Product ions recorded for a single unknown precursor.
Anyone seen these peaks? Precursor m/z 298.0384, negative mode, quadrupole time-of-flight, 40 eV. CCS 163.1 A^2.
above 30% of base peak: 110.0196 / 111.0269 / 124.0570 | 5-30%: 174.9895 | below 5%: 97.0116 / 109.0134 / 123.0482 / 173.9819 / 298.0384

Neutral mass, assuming [M-H]-: 298.0384 + 1.0073 = 299.0457 Da.
Taking C13H14FNO2S2 from the 53 candidates at 10 ppm (+2.3 ppm error, RDBE 7).
Peak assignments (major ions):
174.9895 C6H7O2S2-, loss of C7H6FN
124.0570 C7H7FN-, loss of C6H6O2S2
111.0269 C6H7S-, loss of C7H6FNO2S
110.0196 C6H6S-, loss of C7H7FNO2S
97.0116 C5H5S-, loss of C8H8FNO2S
Putative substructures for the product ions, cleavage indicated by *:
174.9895 *S(=O)(=O)c1cc(C)sc1C
124.0570 *Nc1cc(F)ccc1C
111.0269 *c1cc(C)sc1C
110.0196 *c1cc(C)sc1C
Hence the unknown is c1(F)ccc(C)c(NS(=O)(=O)c2cc(C)sc2C)c1, corresponding to C13H14FNO2S2.
